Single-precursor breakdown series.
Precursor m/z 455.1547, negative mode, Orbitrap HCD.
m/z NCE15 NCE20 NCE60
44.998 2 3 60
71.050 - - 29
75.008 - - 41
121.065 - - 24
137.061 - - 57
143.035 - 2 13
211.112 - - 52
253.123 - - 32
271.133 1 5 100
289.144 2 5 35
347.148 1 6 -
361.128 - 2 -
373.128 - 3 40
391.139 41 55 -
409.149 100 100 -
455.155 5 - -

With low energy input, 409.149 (C20H25O9-) is the prominent product ion; with high energy input, 271.133 (C17H19O3-) is.
{"adduct": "[M+HCOO]-", "fragments": "409.149 C20H25O9-; 391.139 C20H23O8-; 373.128 C20H21O7-; 289.144 C17H21O4-; 271.133 C17H19O3-; 137.061 C8H9O2-; 121.065 C8H9O-; 75.008 C2H3O3-", "formula": "C20H26O9", "class": "Lipids and lipid-like molecules > Prenol lipids > Terpene lactones", "np_class": "Terpenoids > Triterpenoids", "smiles": "CC12C(O)C(=O)C=C(C)C1CC1OC(=O)C(O)C3(O)C4(C)OCC13C2C(O)C4O", "name": "Bruceine D"}
